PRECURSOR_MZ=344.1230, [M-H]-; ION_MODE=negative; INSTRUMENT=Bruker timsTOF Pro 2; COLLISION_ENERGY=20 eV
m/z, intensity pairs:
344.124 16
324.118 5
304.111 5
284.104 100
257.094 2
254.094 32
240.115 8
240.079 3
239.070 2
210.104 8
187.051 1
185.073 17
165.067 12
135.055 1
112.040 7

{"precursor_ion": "C15H17F3N3O3-", "neutral_losses": "FH (hydrogen fluoride) to 324.118", "formula": "C15H18F3N3O3", "smiles": "O=C(CNC(=O)C1COCCN1CC(F)(F)F)Nc1ccccc1", "name": "N-phenyl-2-{[4-(2,2,2-trifluoroethyl)morpholin-3-yl]formamido}acetamide"}
